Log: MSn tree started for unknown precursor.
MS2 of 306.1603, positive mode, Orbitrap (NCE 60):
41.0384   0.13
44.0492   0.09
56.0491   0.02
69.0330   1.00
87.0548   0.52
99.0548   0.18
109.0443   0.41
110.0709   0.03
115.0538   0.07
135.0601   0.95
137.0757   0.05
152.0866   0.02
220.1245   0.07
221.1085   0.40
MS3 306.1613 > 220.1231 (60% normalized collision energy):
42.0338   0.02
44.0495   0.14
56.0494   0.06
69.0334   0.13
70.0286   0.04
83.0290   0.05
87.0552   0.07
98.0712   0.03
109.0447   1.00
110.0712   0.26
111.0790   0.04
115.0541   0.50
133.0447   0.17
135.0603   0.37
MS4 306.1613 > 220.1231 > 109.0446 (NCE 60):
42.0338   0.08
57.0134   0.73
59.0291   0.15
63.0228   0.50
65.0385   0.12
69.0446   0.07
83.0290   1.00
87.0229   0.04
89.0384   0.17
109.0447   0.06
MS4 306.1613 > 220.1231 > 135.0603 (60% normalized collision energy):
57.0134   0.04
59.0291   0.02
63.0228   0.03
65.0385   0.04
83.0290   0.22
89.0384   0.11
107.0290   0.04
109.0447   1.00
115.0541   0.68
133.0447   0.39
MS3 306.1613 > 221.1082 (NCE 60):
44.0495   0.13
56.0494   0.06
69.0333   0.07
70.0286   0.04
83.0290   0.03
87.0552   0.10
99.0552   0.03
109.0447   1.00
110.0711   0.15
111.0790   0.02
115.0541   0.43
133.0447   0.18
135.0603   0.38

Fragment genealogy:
C16H21FN3O2+ -(C4H6O2)-> C12H15FN3+ -(C5H9N3)-> C7H6F+
C16H21FN3O2+ -(C4H6O2)-> C12H15FN3+ -(C3H7N3)-> C9H8F+
C16H21FN3O2+ -(C4H7NO)-> C12H14FN2O+
adduct: [M+H]+
formula: C16H20FN3O2
smiles: O=C(NCC(Cc1cccc(F)c1)N1CCNC1=O)C1CC1
